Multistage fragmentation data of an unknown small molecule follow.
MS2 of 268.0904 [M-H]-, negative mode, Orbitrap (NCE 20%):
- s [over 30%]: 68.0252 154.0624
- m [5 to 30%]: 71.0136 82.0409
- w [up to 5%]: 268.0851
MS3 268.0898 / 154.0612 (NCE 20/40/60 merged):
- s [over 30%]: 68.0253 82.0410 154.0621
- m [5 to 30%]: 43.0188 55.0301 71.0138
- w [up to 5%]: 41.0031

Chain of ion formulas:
C12H12F2N3O2-, minus C6H4F2 gives C6H8N3O2-
Determine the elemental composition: C12H13F2N3O2. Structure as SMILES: C(n1cncn1)C(O)(c1ccc(F)cc1F)C(C)O.
